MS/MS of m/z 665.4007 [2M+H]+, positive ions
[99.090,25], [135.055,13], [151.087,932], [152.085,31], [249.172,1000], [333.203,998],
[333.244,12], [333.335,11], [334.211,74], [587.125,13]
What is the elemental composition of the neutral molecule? C16H24N6O2
Groups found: amide; tertiary amine; piperazine; pyrazole
What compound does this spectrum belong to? 1-methyl-2-(3-methyl-1,2,4-oxadiazol-5-yl)-4-[3-methyl-5-(propan-2-yl)-1H-pyrazole-4-carbonyl]piperazine
In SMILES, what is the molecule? Cc1noc(C2CN(C(=O)c3c(C)n[nH]c3C(C)C)CCN2C)n1
Which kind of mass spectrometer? Bruker timsTOF Pro 2
Which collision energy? stepped 20/40/60 eV
Collision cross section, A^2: 253.9
